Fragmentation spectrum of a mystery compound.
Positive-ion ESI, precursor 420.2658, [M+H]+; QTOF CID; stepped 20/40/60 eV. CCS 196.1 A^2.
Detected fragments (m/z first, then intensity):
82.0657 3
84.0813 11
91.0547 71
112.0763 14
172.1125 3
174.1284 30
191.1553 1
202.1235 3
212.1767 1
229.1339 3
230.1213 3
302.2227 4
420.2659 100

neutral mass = 419.2573
precursor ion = C26H34N3O2+
fragments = 302.2227 C18H28N3O+; 174.1284 C12H16N+; 112.0763 C6H10NO+; 91.0547 C7H7+; 84.0813 C5H10N+
diagnostic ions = 91.0547 = benzyl/tropylium; 84.0813 = tetrahydropyridinium (piperidine type)
formula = C26H33N3O2
rdbe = 12
smiles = O=C(NC1CCN(Cc2ccccc2)CC1)C1CCCN(C(=O)Cc2ccccc2)C1
